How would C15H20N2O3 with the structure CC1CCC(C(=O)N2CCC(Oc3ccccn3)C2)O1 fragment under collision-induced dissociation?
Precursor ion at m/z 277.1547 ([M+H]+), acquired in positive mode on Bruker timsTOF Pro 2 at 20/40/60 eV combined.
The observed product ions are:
abundant (over 30%) at m/z 70.0661 85.0656 96.0449 182.1183 277.1554.
less abundant (5 to 30%) at m/z 78.0347 148.0762 165.1028.
